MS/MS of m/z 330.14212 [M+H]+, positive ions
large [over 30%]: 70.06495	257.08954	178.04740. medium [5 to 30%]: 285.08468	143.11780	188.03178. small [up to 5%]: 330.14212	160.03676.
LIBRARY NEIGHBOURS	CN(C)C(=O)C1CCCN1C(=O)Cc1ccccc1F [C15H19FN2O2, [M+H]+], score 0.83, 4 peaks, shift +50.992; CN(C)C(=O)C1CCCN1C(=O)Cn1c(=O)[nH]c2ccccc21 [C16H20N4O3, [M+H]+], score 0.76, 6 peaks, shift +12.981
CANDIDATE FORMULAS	C20H21ClFN (+0.6 ppm), C15H18F3N3O2 (-0.8 ppm), C10H24N3O7P (-1.0 ppm); 25 CHNOPSFCl formulas within 5 ppm
FORMULA	C15H18F3N3O2
PRECURSOR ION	C15H19F3N3O2+
FRAGMENTS	285.08468 C13H12F3N2O2+; 257.08954 C12H12F3N2O+; 188.03178 C8H5F3NO+; 143.11780 C7H15N2O+; 70.06495 C4H8N+
SMILES	CN(C)C(=O)C1CCCN1C(=O)Cc1cccc(C(F)(F)F)n1
INSTRUMENT	Orbitrap ID-X, MSn scans merged into one pseudo-MS2
COLLISION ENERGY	stepped or merged NCE 15/20/30/40/60
